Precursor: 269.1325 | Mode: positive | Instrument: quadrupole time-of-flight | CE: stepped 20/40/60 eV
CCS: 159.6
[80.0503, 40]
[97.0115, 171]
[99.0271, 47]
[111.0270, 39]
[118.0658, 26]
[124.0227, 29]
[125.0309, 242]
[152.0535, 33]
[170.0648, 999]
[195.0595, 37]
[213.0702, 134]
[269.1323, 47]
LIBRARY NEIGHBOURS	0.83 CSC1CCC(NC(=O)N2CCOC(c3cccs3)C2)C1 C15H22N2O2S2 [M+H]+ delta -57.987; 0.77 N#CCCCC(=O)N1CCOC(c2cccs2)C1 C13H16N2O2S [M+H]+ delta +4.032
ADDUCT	[M+H]+
NEUTRAL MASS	268.1245
FORMULA	C13H20N2O2S
FRAGMENTS	170.0648 C8H12NOS+, 125.0309 C6H7NS+, 97.0115 C5H5S+
SMILES	CC(C)(C)NC(=O)N1CCOC(c2cccs2)C1
NAME	N-tert-butyl-2-(thiophen-2-yl)morpholine-4-carboxamide
